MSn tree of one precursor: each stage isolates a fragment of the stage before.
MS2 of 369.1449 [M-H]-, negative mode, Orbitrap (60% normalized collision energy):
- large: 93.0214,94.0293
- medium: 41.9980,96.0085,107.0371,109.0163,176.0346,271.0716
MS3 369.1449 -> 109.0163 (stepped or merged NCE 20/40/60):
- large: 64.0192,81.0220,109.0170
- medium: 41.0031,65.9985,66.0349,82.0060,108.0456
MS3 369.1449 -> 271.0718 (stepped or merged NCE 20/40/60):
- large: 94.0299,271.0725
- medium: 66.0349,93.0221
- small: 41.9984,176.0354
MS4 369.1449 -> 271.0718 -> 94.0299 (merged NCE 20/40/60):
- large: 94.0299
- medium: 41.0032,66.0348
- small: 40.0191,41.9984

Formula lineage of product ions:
C20H21N2O5- -(C6H10O)-> C14H11N2O4- -(C9H7NO3)-> C5H4NO-
{"formula": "C20H22N2O5", "smiles": "COC(=O)c1ccc(NC(=O)c2ccnc(OCC3CCOCC3)c2)cc1"}
